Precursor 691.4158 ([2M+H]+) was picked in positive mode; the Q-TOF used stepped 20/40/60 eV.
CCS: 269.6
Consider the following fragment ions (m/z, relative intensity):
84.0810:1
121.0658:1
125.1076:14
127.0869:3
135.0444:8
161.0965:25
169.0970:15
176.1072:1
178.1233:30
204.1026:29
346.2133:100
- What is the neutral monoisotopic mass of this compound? 345.2052
- Precursor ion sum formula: C38H55N6O6+
- Formula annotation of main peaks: 346.2133 C19H28N3O3+; 204.1026 C12H14NO2+; 178.1233 C11H16NO+; 169.0970 C8H13N2O2+; 161.0965 C11H13O+
- Interpret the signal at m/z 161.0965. C11H13O+
- Give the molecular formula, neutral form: C19H27N3O3
- Ring/double-bond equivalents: 8
- Key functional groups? amide; methoxy; urea; benzene ring; piperidine; pyrrolidine
- Elucidated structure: COc1ccc(C2CCN(C(=O)NC3CCN(C(C)=O)CC3)C2)cc1
